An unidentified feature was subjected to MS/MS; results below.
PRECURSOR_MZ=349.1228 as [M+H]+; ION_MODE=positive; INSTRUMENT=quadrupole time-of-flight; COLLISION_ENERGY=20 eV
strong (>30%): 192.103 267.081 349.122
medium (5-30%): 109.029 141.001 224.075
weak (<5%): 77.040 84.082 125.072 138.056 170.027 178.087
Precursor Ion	C17H21N2O4S+
Formula	C17H20N2O4S
Groups	amide; sulfonamide; benzene ring; piperidine; furan
Smiles	Cc1ccc(C(=O)N2CCCC(NS(=O)(=O)c3ccccc3)C2)o1
Name	N-[1-(5-methylfuran-2-carbonyl)piperidin-3-yl]benzenesulfonamide
